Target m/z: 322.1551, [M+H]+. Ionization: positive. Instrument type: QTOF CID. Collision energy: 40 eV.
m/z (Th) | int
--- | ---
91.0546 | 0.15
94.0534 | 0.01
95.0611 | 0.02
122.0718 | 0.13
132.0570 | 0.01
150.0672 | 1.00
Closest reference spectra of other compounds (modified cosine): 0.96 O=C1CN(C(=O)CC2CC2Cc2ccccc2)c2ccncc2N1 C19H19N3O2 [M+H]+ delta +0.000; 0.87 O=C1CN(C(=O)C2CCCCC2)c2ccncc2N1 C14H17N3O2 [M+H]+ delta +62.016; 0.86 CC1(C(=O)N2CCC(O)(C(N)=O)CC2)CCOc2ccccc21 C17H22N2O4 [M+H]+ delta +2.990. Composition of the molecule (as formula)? C19H19N3O2. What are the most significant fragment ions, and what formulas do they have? 150.0672 C7H8N3O+, 122.0718 C6H8N3+, 91.0546 C7H7+. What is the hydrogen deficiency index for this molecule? 12. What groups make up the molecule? amide; lactam; benzene ring; pyridine. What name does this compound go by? 1-[2-(3-phenylcyclobutyl)acetyl]-1H,2H,3H,4H-pyrido[3,4-b]pyrazin-3-one. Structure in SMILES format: O=C1CN(C(=O)CC2CC(c3ccccc3)C2)c2ccncc2N1.
